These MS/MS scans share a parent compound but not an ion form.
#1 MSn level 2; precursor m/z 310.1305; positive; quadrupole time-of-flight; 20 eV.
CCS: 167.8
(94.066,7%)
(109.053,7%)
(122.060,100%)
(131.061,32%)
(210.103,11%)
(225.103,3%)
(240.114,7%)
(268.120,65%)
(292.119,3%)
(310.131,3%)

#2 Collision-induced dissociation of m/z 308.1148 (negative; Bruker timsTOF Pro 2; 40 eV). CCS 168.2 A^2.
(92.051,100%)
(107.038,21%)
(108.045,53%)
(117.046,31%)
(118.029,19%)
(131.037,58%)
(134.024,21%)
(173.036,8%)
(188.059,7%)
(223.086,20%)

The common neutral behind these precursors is 309.1232 from 310.1305 as [M+H]+, 309.1221 from 308.1148 as [M-H]-.
Top-ranked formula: C16H15N5O2
Annotated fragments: from the [M-H]- precursor, 188.059 C8H6N5O-; 134.024 C7H4NO2-; 118.029 C7H4NO-; 108.045 C6H6NO-; 92.051 C6H6N-
Compound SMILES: CC(=O)Nc1ccccc1OCc1nnnn1-c1ccccc1
